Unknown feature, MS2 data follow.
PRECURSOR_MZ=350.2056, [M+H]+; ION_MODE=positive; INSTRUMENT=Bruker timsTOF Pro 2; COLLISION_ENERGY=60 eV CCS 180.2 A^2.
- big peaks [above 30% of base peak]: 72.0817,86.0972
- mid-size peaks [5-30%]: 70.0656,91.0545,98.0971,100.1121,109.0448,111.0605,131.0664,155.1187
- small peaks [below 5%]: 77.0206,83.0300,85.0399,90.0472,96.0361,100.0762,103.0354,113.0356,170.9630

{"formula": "C16H26F3N3O2", "smiles": "CCCN1CCCN(C(=O)NC2CCCC(C(F)(F)F)C2)CC1=O"}
